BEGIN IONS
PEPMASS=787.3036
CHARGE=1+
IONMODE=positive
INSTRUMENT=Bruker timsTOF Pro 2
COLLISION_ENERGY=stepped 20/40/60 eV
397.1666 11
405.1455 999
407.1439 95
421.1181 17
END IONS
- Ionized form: [2M+Na]+
- Proposed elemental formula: C18H26N2O5S
- Which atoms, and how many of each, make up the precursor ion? C36H52N4NaO10S2+
- Which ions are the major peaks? 405.1455 C18H26N2NaO5S+
- how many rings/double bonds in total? 7
